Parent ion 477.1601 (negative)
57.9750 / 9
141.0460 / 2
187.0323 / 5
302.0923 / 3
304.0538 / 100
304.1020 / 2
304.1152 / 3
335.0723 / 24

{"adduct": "[M-H]-", "formula": "C25H26N4O4S", "precursor_ion": "C25H25N4O4S-", "smiles": "COc1ccc(C)cc1-n1c(SCC(=O)NCC2CCCO2)nc2c([nH]c3ccccc32)c1=O", "instrument": "Orbitrap ID-X", "collision_energy": "NCE 45"}
